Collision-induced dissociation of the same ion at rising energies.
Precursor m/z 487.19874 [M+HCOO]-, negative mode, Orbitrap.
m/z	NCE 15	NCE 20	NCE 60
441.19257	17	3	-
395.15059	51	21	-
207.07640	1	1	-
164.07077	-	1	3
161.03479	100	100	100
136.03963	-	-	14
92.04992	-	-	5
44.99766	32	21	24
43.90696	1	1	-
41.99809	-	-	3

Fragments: 441.19257 C26H25N4O3-; 395.15059 C24H19N4O2-; 44.99766 CHO2-
Formula: C26H26N4O3
Smiles: CCOC(=O)c1ccccc1NC(=O)NCC(c1cccnc1)c1cn(C)c2ccccc12
Name: ETHYL 2-({[2-(1-METHYL-1H-INDOL-3-YL)-2-(PYRIDIN-3-YL)ETHYL]CARBAMOYL}AMINO)BENZOATE
